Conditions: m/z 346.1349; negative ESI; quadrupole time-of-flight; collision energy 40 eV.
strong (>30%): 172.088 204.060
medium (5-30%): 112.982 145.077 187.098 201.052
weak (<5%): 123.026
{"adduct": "[M-H]-", "neutral_mass": "347.1416", "formula": "C16H21N5O2S", "rdbe": "9", "groups": "amide; urea; thioether; benzene ring", "name": "1-(2-{[4-(2,4-dimethylphenyl)-4H-1,2,4-triazol-3-yl]sulfanyl}acetyl)-3-propylurea", "smiles": "CCCNC(=O)NC(=O)CSc1nncn1-c1ccc(C)cc1C"}
